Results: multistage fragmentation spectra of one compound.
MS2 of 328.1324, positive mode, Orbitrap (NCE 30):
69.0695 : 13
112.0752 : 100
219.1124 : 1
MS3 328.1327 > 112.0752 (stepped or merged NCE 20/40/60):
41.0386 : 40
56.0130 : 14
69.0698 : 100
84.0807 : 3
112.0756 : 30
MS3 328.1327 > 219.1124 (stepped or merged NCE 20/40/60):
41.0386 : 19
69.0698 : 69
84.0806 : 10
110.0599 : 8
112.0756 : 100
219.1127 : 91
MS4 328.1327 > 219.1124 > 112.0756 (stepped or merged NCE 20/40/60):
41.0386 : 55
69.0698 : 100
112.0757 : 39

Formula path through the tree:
C14H22N3O4S+ -(C8H12N2O3S)-> C6H10NO+
C14H22N3O4S+ -(C2H7NO2S)-> C12H15N2O2+ -(C6H5NO)-> C6H10NO+
Q: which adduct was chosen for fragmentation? [M+H]+. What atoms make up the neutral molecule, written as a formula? C14H21N3O4S. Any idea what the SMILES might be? CN(C)S(=O)(=O)Nc1cccc(OC(=O)N2CCCCC2)c1. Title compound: 3-((Dimethylsulfamoyl)amino)phenyl piperidine-1-carboxylate.
